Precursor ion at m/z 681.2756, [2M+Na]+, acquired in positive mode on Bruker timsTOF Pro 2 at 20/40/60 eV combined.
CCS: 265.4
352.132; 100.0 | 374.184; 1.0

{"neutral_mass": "329.1427", "formula": "C19H20FNO3"}
